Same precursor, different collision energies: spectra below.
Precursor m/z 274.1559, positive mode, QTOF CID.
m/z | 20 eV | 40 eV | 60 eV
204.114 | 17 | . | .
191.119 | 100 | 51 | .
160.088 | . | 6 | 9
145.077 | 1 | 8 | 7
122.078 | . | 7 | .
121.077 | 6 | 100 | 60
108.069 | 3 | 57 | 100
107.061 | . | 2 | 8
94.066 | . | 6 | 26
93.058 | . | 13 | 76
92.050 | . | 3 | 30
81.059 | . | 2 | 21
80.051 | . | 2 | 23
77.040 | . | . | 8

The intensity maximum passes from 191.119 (C11H15N2O+) at low energy to 108.069 (C6H8N2+) at high energy.
{"adduct": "[M+H]+", "fragments": "204.114 C11H14N3O+; 191.119 C11H15N2O+; 121.077 C7H9N2+; 108.069 C6H8N2+; 94.066 C6H8N+; 93.058 C6H7N+; 92.050 C6H6N+; 80.051 C5H6N+", "formula": "C15H19N3O2", "smiles": "Cc1cc(CNc2cccc(NC(=O)C(C)C)c2)no1", "name": "2-methyl-N-(3-{[(5-methyl-1,2-oxazol-3-yl)methyl]amino}phenyl)propanamide"}
